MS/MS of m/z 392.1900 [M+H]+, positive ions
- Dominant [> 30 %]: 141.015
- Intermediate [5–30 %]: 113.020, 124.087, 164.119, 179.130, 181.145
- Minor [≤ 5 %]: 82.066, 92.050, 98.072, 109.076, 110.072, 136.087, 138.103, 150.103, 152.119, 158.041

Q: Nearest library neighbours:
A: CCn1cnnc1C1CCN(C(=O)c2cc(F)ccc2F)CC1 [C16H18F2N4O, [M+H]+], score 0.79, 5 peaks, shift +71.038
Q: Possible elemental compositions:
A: C19H23F2N5O2 (+1.9 ppm), C14H26FN7O3S (+6.5 ppm), C25H21N5 (+7.7 ppm), C18H31Cl2N3O2 (+8.7 ppm), C19H28F3NO2S (+8.8 ppm); 79 CHNOPSFCl formulas within 10 ppm
Q: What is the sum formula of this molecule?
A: C19H23F2N5O2
Q: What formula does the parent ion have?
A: C19H24F2N5O2+
Q: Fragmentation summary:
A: 181.145 C9H17N4+, 179.130 C9H15N4+, 141.015 C7H3F2O+
Q: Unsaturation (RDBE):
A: 10
Q: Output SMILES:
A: CCc1nc(C2CCN(C(=O)CCNC(=O)c3ccc(F)cc3F)CC2)n[nH]1
Q: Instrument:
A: Bruker timsTOF Pro 2
Q: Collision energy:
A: 60 eV
Q: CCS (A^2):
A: 188.2
